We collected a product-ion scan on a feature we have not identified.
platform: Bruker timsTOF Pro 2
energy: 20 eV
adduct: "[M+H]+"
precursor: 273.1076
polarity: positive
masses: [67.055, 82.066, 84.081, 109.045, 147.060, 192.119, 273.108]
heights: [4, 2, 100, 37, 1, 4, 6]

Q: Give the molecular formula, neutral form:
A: C12H17FN2O2S
Q: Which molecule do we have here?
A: N-(2-amino-1-cyclopropylethyl)-1-(2-fluorophenyl)methanesulfonamide
Q: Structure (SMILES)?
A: NCC(NS(=O)(=O)Cc1ccccc1F)C1CC1
